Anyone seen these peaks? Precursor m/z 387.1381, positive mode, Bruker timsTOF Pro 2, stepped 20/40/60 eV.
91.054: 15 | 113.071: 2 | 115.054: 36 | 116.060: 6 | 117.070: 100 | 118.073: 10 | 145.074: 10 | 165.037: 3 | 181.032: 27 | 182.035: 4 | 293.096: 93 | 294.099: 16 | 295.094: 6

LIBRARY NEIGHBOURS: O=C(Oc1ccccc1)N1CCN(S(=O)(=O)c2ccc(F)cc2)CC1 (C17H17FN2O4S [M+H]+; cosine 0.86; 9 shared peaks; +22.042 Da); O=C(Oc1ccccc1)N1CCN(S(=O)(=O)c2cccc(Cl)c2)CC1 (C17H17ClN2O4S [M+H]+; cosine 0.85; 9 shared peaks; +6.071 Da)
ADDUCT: [M+H]+
FORMULA: C20H22N2O4S
FRAGMENTS: 293.096 C14H17N2O3S+, 181.032 C9H9O2S+, 117.070 C9H9+, 115.054 C9H7+, 91.054 C7H7+
SMILES: O=C(Oc1ccccc1)N1CCN(S(=O)(=O)c2ccc3c(c2)CCC3)CC1
